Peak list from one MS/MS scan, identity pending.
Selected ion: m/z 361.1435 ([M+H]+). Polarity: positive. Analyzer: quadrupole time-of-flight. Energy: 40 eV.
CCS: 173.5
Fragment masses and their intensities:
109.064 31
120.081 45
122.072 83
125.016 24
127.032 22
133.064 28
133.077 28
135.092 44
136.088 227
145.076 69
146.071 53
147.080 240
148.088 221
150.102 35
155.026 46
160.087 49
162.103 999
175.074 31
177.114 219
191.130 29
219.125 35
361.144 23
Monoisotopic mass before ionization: 360.1353. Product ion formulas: 177.114 C9H13N4+; 162.103 C9H12N3+; 160.087 C9H10N3+; 155.026 C8H8ClO+; 148.088 C8H10N3+; 146.071 C8H8N3+; 145.076 C9H9N2+; 122.072 C6H8N3+. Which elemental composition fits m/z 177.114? C9H13N4+. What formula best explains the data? C18H21ClN4O2. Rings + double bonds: 10. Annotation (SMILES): Cc1cc(OCC(=O)N2CCCC(c3ccnc(N)n3)C2)ccc1Cl.
